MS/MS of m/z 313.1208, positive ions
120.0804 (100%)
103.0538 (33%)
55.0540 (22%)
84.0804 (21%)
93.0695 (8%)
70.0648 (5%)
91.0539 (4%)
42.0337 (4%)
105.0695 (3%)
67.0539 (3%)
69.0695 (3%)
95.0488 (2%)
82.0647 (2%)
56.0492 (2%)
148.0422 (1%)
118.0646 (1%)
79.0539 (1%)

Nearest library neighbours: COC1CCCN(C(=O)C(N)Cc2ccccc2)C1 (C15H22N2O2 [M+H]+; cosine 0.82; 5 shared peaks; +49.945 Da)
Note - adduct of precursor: [M+H]+
Chemical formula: C14H20N2O4S
Which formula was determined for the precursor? C14H21N2O4S+
What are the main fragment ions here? 120.0804 C8H10N+, 103.0538 C8H7+, 93.0695 C7H9+, 91.0539 C7H7+, 84.0804 C5H10N+, 70.0648 C4H8N+, 55.0540 C4H7+, 42.0337 C2H4N+
Ring/double-bond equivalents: 6
Which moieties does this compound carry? carboxylic acid; sulfonamide; benzene ring; pyrrolidine
Canonical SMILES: c1(CC(NS(=O)(=O)N2CCCC2C)C(=O)O)ccccc1
Which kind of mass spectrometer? Orbitrap ID-X
Energy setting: 60% (normalized)
